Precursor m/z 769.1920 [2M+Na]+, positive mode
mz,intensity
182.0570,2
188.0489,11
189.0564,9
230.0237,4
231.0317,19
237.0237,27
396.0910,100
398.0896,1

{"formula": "C17H16FN5O2S", "smiles": "CC(C(=O)Nc1ccccc1F)S(=O)Cc1nnnn1-c1ccccc1", "instrument": "Bruker timsTOF Pro 2", "collision_energy": "20/40/60 eV combined", "ccs": "262.8"}
